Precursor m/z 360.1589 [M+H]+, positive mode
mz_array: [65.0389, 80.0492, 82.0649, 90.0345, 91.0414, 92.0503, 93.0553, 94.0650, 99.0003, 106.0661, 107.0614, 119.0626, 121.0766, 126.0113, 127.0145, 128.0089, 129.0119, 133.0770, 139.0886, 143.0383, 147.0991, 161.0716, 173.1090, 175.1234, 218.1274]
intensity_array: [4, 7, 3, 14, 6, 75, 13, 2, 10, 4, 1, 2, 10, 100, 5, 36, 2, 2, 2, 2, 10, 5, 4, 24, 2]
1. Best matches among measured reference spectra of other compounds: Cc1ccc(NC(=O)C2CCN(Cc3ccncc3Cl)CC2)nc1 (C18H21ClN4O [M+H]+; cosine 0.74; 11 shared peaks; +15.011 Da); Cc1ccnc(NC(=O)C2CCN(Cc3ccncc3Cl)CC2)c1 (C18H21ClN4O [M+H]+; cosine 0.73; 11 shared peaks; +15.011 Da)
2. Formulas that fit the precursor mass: C18H22ClN5O (+0.9 ppm), C12H26FN3O6S (-2.8 ppm), C19H25N3S2 (+7.3 ppm); 67 CHNOPSFCl formulas within 10 ppm
3. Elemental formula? C18H22ClN5O
4. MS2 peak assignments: 175.1234 C11H15N2+, 126.0113 C6H5ClN+, 121.0766 C7H9N2+, 92.0503 C6H6N+, 90.0345 C6H4N+
5. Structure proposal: O=C(NCc1ccc(Cl)cn1)NC1CCN(Cc2ccncc2)CC1
6. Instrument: Bruker timsTOF Pro 2
7. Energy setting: 60 eV
8. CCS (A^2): 187.6
